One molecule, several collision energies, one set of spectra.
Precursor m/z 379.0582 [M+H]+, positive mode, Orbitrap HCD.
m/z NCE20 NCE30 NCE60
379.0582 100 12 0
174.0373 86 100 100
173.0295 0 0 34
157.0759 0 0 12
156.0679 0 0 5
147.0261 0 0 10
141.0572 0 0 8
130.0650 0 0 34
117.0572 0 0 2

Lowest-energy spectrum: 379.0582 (C17H16FN2O3S2+) on top. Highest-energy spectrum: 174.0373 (C10H8NS+) on top.
Formula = C17H15FN2O3S2
Smiles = COc1ccc(F)cc1S(=O)(=O)NCc1cccnc1-c1ccsc1
